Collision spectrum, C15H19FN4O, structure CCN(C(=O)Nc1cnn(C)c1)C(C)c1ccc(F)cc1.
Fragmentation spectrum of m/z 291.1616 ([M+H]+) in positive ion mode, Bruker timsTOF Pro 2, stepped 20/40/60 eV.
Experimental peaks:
124.052  100 C5H6N3O+
123.061  13 C8H8F+
291.162  11 C15H20FN4O+
103.055  5
81.046  4
97.042  3
82.053  2 C4H6N2+
169.110  2 C7H13N4O+
CCS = 171.7
